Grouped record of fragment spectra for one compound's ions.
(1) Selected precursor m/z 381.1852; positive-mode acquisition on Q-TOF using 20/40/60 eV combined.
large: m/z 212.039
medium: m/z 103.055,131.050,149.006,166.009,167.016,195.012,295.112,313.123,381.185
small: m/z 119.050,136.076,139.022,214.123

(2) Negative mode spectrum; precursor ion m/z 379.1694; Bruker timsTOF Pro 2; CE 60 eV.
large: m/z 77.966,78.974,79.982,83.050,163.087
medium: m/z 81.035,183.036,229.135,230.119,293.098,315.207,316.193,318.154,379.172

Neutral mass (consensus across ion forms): 380.1779 from 381.1852 as [M+H]+; 380.1767 from 379.1694 as [M-H]-
Give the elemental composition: C19H28N2O4S
Fragmentation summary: from the [M-H]- precursor, 183.036 C8H9NO2S-, 83.050 C5H7O-, 79.982 H2NO2S-, 78.974 HNO2S-, 77.966 NO2S-
Assigned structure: Cc1cc(C(=O)N2CCC(OC3CCCC3)CC2)cc(S(N)(=O)=O)c1C
